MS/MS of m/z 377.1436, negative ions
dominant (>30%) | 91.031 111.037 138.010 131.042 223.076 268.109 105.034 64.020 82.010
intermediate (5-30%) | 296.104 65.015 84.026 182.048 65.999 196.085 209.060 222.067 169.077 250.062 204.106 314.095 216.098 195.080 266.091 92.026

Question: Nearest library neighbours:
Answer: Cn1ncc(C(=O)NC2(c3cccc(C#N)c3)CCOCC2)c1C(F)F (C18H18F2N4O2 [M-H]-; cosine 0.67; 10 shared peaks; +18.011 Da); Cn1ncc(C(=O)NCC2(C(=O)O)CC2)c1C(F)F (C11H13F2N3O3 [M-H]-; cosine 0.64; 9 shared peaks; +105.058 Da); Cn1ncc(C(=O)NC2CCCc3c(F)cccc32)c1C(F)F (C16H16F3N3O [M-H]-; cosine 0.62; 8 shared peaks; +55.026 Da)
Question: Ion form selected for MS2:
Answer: [M-H]-
Question: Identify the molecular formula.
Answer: C18H20F2N4O3
Question: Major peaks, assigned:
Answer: 296.104 C16H14N3O3-, 268.109 C15H14N3O2-, 222.067 C13H8N3O-, 182.048 C11H6N2O-, 169.077 C11H9N2-, 138.010 C5HFN3O-, 131.042 C5H5F2N2-, 91.031 C5H3N2-
Question: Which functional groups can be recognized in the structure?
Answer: amide; benzene ring; morpholine; pyrazole
Question: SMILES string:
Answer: C1CN(C(=O)c2cc(NC(=O)c3cnn(C)c3C(F)F)ccc2C)CCO1
Question: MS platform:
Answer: Bruker timsTOF Pro 2
Question: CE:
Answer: 60 eV
Question: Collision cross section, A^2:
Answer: 190.5
